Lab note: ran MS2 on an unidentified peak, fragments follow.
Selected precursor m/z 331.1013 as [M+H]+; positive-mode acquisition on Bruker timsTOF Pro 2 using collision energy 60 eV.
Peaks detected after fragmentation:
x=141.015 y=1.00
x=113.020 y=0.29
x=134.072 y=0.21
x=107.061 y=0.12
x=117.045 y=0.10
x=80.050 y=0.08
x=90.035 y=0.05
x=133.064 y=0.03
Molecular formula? C16H12F2N4O2. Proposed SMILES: O=C(CNC(=O)c1ccc(F)cc1F)Nc1ccc2c[nH]nc2c1. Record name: 2-[(2,4-difluorophenyl)formamido]-N-(2H-indazol-6-yl)acetamide.
